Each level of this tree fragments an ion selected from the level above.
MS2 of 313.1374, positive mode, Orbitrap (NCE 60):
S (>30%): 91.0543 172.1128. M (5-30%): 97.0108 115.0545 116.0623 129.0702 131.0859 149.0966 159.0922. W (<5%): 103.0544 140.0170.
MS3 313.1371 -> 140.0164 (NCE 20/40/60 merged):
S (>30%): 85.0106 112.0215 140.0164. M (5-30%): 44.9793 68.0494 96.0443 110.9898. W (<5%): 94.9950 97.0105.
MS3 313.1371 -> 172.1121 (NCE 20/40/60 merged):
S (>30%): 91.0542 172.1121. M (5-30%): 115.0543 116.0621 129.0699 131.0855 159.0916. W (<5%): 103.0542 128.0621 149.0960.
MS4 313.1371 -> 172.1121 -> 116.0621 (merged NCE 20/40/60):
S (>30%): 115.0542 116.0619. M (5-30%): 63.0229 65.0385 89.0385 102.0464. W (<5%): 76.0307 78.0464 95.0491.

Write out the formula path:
C18H21N2OS+ -(C12H15N)-> C6H6NOS+
C18H21N2OS+ -(C6H7NOS)-> C12H14N+ -(C3H6N)-> C9H8+
adduct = [M+H]+
formula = C18H20N2OS
smiles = CC(=NNC(=O)Cc1cccs1)c1ccc2c(c1)CCCC2
